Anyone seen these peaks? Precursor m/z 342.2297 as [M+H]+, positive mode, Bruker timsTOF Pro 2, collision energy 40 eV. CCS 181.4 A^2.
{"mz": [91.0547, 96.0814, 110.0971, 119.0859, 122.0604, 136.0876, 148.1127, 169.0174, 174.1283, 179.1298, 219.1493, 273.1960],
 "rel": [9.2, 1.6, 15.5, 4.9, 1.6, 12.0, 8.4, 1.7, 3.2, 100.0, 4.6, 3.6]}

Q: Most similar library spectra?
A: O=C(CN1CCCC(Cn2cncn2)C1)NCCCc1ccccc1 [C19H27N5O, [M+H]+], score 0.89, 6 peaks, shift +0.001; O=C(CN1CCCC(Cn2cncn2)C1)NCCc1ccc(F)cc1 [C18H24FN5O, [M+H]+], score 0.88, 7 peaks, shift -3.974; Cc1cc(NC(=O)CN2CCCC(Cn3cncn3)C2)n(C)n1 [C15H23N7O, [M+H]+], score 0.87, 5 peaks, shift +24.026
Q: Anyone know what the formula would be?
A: C19H27N5O
Q: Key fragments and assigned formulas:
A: 179.1298 C9H15N4+, 148.1127 C10H14N+, 136.0876 C7H10N3+, 110.0971 C7H12N+, 91.0547 C7H7+
Q: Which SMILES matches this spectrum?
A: n1(CC2CCCN(CC(=O)NCCc3ccccc3C)C2)cncn1
